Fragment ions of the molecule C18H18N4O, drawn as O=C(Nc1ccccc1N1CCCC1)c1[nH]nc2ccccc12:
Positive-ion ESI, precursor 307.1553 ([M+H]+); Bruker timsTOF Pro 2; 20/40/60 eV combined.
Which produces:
tall: 131.0608 [C8H7N2+] / 145.0402 [C8H5N2O+] / 307.1557 [C18H19N4O+] | medium: 89.0387 [C7H5+] / 90.0338 [C6H4N+] / 117.0451 [C7H5N2+] / 119.0607 [C7H7N2+] / 147.0544 [C8H7N2O+] / 161.1078 [C10H13N2+] / 163.1231 [C10H15N2+] / 261.1135 [C16H13N4+] / 289.1450 [C18H17N4+]
Collision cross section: 171.9
